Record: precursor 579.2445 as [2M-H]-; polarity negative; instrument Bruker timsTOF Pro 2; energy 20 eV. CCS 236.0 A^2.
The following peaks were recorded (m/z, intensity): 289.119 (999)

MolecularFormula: C15H18N2O4. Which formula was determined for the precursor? C30H35N4O8-.
